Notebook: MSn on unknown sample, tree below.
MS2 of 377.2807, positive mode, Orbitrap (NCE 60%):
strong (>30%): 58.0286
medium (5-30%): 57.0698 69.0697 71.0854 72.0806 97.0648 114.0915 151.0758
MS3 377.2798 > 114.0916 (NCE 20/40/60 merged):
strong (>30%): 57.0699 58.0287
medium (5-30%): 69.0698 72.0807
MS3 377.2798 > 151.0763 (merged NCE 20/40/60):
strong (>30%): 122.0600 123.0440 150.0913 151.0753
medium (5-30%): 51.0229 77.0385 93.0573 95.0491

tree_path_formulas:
C22H37N2O3+ -(C16H25NO2)-> C6H12NO+
C22H37N2O3+ -(C13H26N2O)-> C9H11O2+
Precursor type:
[M+H]+
Which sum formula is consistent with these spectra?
C22H36N2O3
Connectivity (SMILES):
CCOc1cc(CNC2CCC(C)CC2)ccc1OCC(=O)NC(C)(C)C
